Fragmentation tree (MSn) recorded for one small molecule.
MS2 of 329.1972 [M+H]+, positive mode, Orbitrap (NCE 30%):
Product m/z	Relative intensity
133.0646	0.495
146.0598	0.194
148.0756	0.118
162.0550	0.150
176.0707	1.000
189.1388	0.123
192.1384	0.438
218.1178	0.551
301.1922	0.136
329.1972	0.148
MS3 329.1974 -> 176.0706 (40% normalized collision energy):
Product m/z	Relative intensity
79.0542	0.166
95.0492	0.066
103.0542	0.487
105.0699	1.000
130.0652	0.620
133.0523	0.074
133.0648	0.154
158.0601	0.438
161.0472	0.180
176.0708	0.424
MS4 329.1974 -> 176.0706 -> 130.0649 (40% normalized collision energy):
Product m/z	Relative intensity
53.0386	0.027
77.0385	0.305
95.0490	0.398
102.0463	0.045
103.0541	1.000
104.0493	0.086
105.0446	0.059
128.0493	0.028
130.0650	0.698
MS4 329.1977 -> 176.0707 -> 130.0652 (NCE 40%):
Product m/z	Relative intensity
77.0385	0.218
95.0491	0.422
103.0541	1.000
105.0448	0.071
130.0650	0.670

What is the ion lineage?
C18H25N4O2+ -(C8H15N3)-> C10H10NO2+ -(CH2O2)-> C9H8N+
C18H25N4O2+ -(C8H15N3)-> C10H10NO2+ -(CH2O2)-> C9H8N+
FORMULA	C18H24N4O2
SMILES	O=C(Cc1cn(CC)nn1)N1CCc2cc(OCCC)ccc2C1
